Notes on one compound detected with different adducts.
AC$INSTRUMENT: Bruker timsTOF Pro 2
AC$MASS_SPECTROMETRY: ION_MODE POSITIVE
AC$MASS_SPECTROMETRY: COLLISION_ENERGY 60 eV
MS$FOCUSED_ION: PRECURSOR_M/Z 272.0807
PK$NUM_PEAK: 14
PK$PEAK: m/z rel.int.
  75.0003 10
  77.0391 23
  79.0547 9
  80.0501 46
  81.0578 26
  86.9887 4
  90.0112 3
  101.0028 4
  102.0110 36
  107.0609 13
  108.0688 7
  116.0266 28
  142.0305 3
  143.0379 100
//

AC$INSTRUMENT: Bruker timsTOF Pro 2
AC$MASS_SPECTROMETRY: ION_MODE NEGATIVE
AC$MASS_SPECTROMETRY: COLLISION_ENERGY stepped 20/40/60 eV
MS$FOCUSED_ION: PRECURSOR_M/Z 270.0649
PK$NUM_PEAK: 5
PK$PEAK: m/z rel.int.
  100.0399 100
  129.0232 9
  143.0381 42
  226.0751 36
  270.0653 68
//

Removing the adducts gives 271.0734 from 272.0807 as [M+H]+; 271.0722 from 270.0649 as [M-H]-.
{"formula": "C11H14ClN3O3", "fragments": "from the [M+H]+ precursor, 143.0379 C6H8ClN2+; 108.0688 C6H8N2+; 107.0609 C6H7N2+; 81.0578 C5H7N+; 80.0501 C5H6N+", "smiles": "Cc1nn(CC(=O)NC2(C(=O)O)CC2)c(C)c1Cl"}
